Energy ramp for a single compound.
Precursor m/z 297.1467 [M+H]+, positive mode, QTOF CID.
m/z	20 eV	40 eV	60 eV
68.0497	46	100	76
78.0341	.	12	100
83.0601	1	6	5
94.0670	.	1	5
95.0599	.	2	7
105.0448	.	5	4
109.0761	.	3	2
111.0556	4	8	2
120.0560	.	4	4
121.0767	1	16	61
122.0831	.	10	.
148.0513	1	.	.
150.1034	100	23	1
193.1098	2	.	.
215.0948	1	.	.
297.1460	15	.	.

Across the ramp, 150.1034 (C8H12N3+) is the base peak at the low end and 78.0341 (C5H4N+) at the high end.
- Top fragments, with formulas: 150.1034 C8H12N3+; 121.0767 C7H9N2+; 78.0341 C5H4N+; 68.0497 C4H6N+
- Based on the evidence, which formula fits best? C15H16N6O
- Report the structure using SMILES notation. c1nn(C2CN(Cc3nc(-c4ccccn4)no3)C2)cc1C
- Which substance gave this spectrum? 2-(5-{[3-(4-methyl-1H-pyrazol-1-yl)azetidin-1-yl]methyl}-1,2,4-oxadiazol-3-yl)pyridine
